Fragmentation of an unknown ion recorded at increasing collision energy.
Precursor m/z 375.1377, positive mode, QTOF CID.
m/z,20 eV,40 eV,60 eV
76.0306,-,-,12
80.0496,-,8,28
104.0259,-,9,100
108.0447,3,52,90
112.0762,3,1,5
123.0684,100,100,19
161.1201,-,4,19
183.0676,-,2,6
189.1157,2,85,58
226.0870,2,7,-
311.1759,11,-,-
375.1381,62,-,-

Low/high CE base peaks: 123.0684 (C7H9NO+) / 104.0259 (C7H4O+).
adduct	[M+H]+
fragments	189.1157 C12H15NO+, 161.1201 C11H15N+, 123.0684 C7H9NO+, 108.0447 C6H6NO+, 104.0259 C7H4O+, 80.0496 C5H6N+, 76.0306 C6H4+
formula	C19H22N2O4S
smiles	C1CCCN(C(=O)c2ccc(S(=O)(=O)Nc3ccccc3OC)cc2)C1
